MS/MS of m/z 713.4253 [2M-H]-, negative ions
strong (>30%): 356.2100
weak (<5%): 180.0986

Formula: C19H27N5O2
Instrument: Bruker timsTOF Pro 2
Collision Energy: 20 eV
Ccs: 269.2
